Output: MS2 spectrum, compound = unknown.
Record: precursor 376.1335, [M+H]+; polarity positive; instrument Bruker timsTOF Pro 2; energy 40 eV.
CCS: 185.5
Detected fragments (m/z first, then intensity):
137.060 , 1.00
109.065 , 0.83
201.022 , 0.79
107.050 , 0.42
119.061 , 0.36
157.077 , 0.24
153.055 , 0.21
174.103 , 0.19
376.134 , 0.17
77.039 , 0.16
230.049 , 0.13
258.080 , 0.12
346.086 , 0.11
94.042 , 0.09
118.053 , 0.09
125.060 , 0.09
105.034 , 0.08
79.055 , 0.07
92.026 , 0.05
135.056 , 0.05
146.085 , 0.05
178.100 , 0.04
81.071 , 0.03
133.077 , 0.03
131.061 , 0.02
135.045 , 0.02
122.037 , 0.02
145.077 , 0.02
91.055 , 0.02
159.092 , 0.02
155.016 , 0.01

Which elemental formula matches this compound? C18H21N3O4S. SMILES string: COc1ccc(OC)c(S(=O)(=O)NCCCn2cnc3ccccc32)c1. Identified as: N-[3-(1H-1,3-benzodiazol-1-yl)propyl]-2,5-dimethoxybenzene-1-sulfonamide.
